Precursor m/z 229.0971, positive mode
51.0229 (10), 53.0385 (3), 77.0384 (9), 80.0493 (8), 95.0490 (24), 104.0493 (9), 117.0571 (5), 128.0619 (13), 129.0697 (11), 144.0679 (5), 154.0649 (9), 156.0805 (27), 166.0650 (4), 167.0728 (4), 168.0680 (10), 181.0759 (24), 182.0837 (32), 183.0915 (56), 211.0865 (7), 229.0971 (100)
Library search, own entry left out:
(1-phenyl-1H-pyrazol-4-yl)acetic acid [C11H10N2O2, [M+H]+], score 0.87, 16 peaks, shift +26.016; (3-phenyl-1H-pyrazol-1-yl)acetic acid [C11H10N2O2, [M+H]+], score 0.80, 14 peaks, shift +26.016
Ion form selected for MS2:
[M+H]+
Calc. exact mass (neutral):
228.0899
What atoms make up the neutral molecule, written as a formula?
C13H12N2O2
Deduce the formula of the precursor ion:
C13H13N2O2+
Q: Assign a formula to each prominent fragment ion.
183.0915 C12H11N2+, 182.0837 C12H10N2+, 181.0759 C12H9N2+, 168.0680 C11H8N2+, 156.0805 C11H10N+, 154.0649 C11H8N+, 77.0384 C6H5+, 51.0229 C4H3+
Substructures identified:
carboxylic acid, benzene ring, pyrazole
Structure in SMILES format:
O=C(O)C1CC1c1cnn(-c2ccccc2)c1
Instrument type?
Orbitrap ID-X, MSn scans merged into one pseudo-MS2
Collision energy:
stepped or merged NCE 20/40/45/60
